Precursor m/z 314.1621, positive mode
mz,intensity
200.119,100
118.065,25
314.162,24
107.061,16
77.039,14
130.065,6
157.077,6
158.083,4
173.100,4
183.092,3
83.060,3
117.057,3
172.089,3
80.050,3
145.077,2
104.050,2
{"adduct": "[M+H]+", "neutral_mass": "313.1539", "candidate_formulas": "C16H19N5O2 (+3.0 ppm), C12H24FNO7 (+3.7 ppm), C13H29ClNO3P (-8.1 ppm); 27 CHNOPSFCl formulas within 10 ppm", "formula": "C16H19N5O2", "precursor_ion": "C16H20N5O2+", "fragments": "200.119 C12H14N3+; 183.092 C12H11N2+; 158.083 C10H10N2+; 157.077 C10H9N2+; 107.061 C6H7N2+; 83.060 C4H7N2+; 77.039 C6H5+", "groups": "methoxy; benzene ring; pyrazole", "smiles": "COCc1noc(C(C)Nc2cnn(-c3ccccc3)c2C)n1", "instrument": "Bruker timsTOF Pro 2", "collision_energy": "stepped 20/40/60 eV", "ccs": "173.0"}
